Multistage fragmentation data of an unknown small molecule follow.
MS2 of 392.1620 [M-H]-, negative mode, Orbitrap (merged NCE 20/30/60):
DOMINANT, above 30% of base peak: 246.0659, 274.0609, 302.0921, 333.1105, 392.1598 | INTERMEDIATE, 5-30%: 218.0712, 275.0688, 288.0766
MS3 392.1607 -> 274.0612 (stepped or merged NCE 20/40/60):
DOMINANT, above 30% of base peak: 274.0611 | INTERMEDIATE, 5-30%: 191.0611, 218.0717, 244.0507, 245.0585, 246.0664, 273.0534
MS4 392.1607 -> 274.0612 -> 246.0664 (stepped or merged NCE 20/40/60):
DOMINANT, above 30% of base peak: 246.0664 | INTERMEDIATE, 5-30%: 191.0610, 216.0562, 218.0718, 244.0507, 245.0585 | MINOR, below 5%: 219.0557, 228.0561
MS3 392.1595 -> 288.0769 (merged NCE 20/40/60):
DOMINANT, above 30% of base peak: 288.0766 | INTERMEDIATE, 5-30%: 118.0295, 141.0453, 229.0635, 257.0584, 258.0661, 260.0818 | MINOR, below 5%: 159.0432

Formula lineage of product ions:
C22H22N3O4- -(C6H14O2)-> C16H8N3O2- -(CO)-> C15H8N3O-
C22H22N3O4- -(C5H12O2)-> C17H10N3O2-
Which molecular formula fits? C22H23N3O4. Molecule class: Organoheterocyclic compounds > Diazanaphthalenes > Benzodiazines. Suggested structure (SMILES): C#Cc1cccc(Nc2ncnc3cc(OCCOC)c(OCCOC)cc23)c1. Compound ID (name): Erlotinib.
